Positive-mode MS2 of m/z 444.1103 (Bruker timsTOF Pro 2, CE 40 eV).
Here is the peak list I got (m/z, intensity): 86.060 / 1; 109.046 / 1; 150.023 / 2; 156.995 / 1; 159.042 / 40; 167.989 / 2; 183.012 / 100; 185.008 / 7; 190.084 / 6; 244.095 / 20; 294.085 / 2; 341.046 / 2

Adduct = [M+H]+
Formula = C20H20F3NO5S
Smiles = CN(Cc1ccc(C(F)(F)F)cc1)C(=O)CCS(=O)(=O)c1ccc2c(c1)OCCO2
